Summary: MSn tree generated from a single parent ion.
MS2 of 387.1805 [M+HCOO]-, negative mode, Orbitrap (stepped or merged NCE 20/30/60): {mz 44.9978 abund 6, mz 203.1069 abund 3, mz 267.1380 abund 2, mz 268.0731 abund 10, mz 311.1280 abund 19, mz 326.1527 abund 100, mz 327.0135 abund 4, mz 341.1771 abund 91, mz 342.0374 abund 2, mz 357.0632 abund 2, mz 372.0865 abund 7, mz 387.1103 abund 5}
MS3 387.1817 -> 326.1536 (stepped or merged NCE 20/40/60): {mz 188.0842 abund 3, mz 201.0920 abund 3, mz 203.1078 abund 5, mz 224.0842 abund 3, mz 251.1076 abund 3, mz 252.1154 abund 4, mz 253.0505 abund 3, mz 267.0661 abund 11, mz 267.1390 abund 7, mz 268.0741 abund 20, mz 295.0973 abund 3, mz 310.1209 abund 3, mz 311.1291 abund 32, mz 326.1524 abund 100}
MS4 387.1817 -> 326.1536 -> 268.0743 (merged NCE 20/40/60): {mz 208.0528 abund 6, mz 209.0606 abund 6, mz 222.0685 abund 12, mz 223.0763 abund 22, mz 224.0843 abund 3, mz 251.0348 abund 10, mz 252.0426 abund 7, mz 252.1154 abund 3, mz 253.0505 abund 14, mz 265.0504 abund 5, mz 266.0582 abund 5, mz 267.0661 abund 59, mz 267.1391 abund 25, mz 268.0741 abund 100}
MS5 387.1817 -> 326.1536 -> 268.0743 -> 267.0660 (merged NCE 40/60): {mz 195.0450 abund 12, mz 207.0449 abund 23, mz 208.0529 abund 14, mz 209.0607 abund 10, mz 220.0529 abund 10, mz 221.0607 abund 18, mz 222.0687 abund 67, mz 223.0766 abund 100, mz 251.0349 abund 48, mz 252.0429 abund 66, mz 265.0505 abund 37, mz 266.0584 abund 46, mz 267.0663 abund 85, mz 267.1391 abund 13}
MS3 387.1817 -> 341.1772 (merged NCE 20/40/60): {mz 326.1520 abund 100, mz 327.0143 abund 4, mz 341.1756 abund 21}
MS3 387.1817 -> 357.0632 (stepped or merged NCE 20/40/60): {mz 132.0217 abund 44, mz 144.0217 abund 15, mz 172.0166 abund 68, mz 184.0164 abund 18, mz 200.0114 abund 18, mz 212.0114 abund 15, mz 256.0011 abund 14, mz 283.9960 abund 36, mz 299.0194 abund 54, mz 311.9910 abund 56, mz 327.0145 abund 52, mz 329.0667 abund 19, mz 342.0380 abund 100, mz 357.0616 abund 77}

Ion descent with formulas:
C22H27O6- -(C2H5O2)-> C20H22O4- -(C4H10)-> C16H12O4- -(H)-> C16H11O4-
C22H27O6- -(CH2O2)-> C21H25O4-
{"formula": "C21H26O4", "class": "Lipids and lipid-like molecules > Steroids and steroid derivatives", "smiles": "COc1c(C(C)C)cc(O)c2c1CCC1C3=C(CCC21C)C(=O)OC3", "name": "Neotriptophenolide", "main_family": "Celastraceae"}
